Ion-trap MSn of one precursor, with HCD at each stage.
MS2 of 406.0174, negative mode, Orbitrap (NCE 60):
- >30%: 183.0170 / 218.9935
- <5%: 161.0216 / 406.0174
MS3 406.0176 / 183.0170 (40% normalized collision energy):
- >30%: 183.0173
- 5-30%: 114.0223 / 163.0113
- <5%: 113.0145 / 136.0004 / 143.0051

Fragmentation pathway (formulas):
C16H7ClF6N3O-, minus C8H5ClF3NO gives C8H2F3N2-
{"adduct": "[M-H]-", "formula": "C16H8ClF6N3O", "smiles": "O=C(Nc1ccc(C(F)(F)F)cc1)c1cc(Cl)cc2[nH]c(C(F)(F)F)nc12"}
